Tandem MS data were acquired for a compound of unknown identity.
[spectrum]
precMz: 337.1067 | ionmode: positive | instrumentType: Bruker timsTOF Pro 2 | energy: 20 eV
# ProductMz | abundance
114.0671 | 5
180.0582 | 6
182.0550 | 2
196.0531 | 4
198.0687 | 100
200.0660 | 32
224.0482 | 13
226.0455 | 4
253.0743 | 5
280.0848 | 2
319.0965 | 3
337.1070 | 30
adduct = [M+H]+
neutral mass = 336.0989
precursor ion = C15H18ClN4O3+
fragments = 253.0743 C12H14ClN2O2+; 224.0482 C11H11ClNO2+; 198.0687 C10H13ClNO+; 196.0531 C10H11ClNO+; 180.0582 C10H11ClN+; 114.0671 C4H8N3O+
formula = C15H17ClN4O3
rdbe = 9
groups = urea; benzene ring; morpholine; aryl chloride
smiles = c1(C2CN(C(=O)NCc3nonc3C)CCO2)ccc(Cl)cc1
